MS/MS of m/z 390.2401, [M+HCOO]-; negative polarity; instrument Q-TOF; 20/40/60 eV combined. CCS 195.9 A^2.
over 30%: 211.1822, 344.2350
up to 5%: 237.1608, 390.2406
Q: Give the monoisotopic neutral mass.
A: 345.2416
Q: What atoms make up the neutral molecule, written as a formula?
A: C20H31N3O2
Q: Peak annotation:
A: 344.2350 C20H30N3O2-; 211.1822 C12H23N2O-
Q: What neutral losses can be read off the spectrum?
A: CH2O2 (formic acid from the adduct) to 344.2350
Q: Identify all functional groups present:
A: amide, urea, benzene ring
Q: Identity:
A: 2-[(benzylcarbamoyl)amino]-N-{[1-(2-methylpropyl)cyclopentyl]methyl}acetamide
Q: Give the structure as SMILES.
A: CC(C)CC1(CNC(=O)CNC(=O)NCc2ccccc2)CCCC1
